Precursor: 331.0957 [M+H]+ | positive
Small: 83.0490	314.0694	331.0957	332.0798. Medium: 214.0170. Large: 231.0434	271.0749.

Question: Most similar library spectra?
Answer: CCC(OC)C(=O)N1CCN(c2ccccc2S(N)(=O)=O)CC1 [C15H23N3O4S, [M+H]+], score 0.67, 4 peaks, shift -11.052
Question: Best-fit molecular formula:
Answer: C13H18N2O6S
Question: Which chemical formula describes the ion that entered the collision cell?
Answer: C13H19N2O6S+
Question: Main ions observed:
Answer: 271.0749 C11H15N2O4S+; 231.0434 C8H11N2O4S+; 214.0170 C8H8NO4S+
Question: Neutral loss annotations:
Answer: C2H4O2 (acetic acid) to 271.0749
Question: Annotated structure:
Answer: COc1ccc(S(=O)(=O)NC(C)(C)CC(=O)O)cc1C(N)=O
Question: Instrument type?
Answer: Orbitrap ID-X
Question: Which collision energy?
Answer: NCE 15%
